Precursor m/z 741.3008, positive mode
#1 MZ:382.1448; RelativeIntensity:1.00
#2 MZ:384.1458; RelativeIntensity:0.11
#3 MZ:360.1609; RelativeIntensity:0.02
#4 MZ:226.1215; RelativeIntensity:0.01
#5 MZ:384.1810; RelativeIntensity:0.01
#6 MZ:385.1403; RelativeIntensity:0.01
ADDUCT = [2M+Na]+
FORMULA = C20H25NO3S
SMILES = CCc1cccc(CC)c1NC(=O)CCS(=O)(=O)c1ccc(C)cc1
INSTRUMENT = Bruker timsTOF Pro 2
COLLISION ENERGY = 20/40/60 eV combined
CCS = 270.3
